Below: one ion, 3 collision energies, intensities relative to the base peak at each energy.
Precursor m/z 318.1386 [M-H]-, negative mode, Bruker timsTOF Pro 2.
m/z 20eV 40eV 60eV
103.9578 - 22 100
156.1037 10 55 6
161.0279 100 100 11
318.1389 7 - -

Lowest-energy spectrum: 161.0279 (C6H9O3S-) on top. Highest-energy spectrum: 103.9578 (C2O3S-) on top.
Key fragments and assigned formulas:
161.0279 C6H9O3S-, 156.1037 C8H14NO2-, 103.9578 C2O3S-
Molecular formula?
C14H25NO5S
Any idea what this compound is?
3-{1-[2-(2-methylpropane-2-sulfonyl)acetyl]piperidin-3-yl}propanoic acid
Canonical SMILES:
CC(C)(C)S(=O)(=O)CC(=O)N1CCCC(CCC(=O)O)C1
